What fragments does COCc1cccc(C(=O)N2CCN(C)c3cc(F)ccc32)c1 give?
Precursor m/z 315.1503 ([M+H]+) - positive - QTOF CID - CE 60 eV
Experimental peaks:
	77.040 : 5
	89.040 : 100
	91.055 : 13
	119.050 : 3
	121.066 : 8
	149.062 : 7
Ion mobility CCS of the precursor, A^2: 171.3
